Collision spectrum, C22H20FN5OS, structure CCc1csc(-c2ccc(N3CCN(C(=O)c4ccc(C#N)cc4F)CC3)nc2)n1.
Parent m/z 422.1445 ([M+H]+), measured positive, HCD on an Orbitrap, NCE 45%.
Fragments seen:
Peak m/z   Int.       Annotation
--------------------------------
148.0192   100        C8H3FNO+
191.0614   41         C10H8FN2O+
205.0668   33         C10H11N3S+
206.0745   18         C10H12N3S+
217.0769   6          C12H10FN2O+
218.0749   9          C11H12N3S+
219.0826   4
230.0746   6          C12H12N3S+
231.0824   5
232.0904   62         C12H14N3S+
244.0905   3          C13H14N3S+
258.1055   3          C14H16N3S+
273.1172   9          C14H17N4S+
356.0962   4          C20H14N5S+
359.0955   3          C20H15N4OS+
379.1023   8          C20H16FN4OS+
384.1271   2          C22H18N5S+
404.1333   3          C22H19FN5S+
422.1443   38         C22H21FN5OS+
